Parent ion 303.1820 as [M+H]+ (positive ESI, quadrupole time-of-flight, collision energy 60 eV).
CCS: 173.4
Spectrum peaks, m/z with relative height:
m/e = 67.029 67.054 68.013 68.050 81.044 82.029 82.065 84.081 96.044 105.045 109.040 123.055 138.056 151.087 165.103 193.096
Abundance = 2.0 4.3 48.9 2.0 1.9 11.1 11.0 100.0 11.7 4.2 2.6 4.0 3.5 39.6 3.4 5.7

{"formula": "C16H22N4O2", "smiles": "CCc1noc(C)c1C(=O)N1CCCC1Cn1cc(C)cn1"}
